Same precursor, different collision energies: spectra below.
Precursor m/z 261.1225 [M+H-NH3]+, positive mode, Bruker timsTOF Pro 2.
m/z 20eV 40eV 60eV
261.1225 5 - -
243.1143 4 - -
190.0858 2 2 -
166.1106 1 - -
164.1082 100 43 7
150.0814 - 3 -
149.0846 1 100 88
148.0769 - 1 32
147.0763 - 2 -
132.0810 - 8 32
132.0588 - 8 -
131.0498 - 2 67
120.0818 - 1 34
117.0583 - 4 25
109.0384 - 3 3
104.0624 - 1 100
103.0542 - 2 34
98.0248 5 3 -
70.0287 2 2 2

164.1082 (C10H14NO+) rules the low-energy spectrum, and 104.0624 (C8H8+) rules the high-energy one.
Formula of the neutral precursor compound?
C14H19N3O3
In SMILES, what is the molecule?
COc1ccc2c(c1NC(=O)CCNC(N)=O)CCC2
